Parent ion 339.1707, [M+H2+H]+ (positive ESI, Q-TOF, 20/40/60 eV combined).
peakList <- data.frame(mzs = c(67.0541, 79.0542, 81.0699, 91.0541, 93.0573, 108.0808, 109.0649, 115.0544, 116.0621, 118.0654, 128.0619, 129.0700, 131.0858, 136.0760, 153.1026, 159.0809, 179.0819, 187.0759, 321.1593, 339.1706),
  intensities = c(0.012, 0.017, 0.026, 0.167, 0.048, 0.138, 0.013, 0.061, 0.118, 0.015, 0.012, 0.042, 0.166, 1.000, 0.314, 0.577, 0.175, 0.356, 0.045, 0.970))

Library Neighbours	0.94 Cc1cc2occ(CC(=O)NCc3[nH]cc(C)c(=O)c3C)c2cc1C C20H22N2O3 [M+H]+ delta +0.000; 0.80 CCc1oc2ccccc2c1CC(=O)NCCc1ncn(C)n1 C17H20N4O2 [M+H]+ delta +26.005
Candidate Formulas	C20H20N2O3 (+1.1 ppm), C12H21F5N2O3 (+1.6 ppm), C8H20F4N8S (+3.0 ppm), C11H23F3N2O6 (-9.1 ppm); 53 CHNOPSFCl formulas within 10 ppm
Formula	C20H20N2O3
Diagnostic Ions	91.0541 = benzyl/tropylium
Smiles	CCC(NC(=O)c1c[nH]c(=O)c2ccccc12)c1ccc(OC)cc1
